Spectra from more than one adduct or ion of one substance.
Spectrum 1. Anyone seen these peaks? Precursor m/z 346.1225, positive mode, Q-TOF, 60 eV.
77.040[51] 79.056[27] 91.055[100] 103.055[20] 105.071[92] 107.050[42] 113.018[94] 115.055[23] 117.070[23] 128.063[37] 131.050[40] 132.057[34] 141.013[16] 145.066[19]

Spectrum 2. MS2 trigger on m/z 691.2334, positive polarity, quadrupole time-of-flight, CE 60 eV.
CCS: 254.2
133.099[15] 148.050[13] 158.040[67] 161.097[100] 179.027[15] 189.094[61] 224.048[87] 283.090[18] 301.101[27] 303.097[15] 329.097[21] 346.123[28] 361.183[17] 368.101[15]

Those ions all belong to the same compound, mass 345.1152 from 346.1225 as [M+H]+; 345.1131 from 691.2334 as [2M+H]+.
{"formula": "C17H19N3O3S", "fragments": "from the [M+H]+ precursor, 113.018 C4H5N2S+; 107.050 C7H7O+; 105.071 C8H9+; 91.055 C7H7+; 77.040 C6H5+", "smiles": "CC1CC1c1ccc(C2CC2C(=O)Nc2nc(CC(N)=O)cs2)o1", "name": "N-[4-(carbamoylmethyl)-1,3-thiazol-2-yl]-2-[5-(2-methylcyclopropyl)furan-2-yl]cyclopropane-1-carboxamide"}
